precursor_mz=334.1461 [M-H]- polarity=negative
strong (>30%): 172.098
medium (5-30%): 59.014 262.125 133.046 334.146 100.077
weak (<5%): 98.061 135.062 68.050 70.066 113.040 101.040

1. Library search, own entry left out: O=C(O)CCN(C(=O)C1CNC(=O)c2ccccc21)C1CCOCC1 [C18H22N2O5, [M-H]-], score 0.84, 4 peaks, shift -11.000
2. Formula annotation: C18H22FNO4
3. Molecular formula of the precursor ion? C18H21FNO4-
4. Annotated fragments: 262.125 C15H17FNO2-; 172.098 C8H14NO3-; 133.046 C9H6F-; 100.077 C5H10NO-; 59.014 C2H3O2-
5. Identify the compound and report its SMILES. O=C(O)CCN(CC1CCCO1)C(=O)C1CCc2cc(F)ccc21
6. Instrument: Orbitrap ID-X, MSn scans merged into one pseudo-MS2
7. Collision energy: merged NCE 20/30/40/60
